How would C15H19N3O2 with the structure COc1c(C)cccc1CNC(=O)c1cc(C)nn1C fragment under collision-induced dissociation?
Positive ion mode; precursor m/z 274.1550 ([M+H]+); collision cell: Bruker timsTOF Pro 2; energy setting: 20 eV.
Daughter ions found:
    97.0766; 10% = C5H9N2+
    105.0704; 24% = C8H9+
    123.0558; 8% = C6H7N2O+
    135.0809; 80% = C9H11O+
    152.0825; 3% = C7H10N3O+
    259.1321; 7% = C14H17N3O2+
    274.1557; 100% = C15H20N3O2+
Ion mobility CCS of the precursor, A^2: 171.3
